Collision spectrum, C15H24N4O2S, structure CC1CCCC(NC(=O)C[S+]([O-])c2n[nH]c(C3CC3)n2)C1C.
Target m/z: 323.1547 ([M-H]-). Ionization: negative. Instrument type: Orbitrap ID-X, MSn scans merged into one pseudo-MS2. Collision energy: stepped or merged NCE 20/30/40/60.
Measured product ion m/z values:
155.0154:100 140.0283:71 57.9754:63 108.0565:52 66.0095:32 87.9734:28 40.0065:19 323.1531:12 47.9673:9 85.9703:5 233.1763:5 152.0283:4
